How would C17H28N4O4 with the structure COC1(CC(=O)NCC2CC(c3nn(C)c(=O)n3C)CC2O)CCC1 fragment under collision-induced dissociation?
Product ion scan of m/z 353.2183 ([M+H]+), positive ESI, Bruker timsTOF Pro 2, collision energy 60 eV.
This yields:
192.114 999 C10H14N3O+
126.067 592 C5H8N3O+
164.083 556 C8H10N3O+
77.039 503 C6H5+
79.055 436 C6H7+
114.067 420 C4H8N3O+
135.092 377
94.065 376 C6H8N+
177.090 312
180.114 216 C9H14N3O+
106.066 195 C7H8N+
120.069 182
178.097 174
108.082 156 C7H10N+
176.082 136 C9H10N3O+
119.062 129
91.055 113
93.058 109 C6H7N+
140.083 98 C6H10N3O+
152.082 93 C7H10N3O+
Collision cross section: 192.5
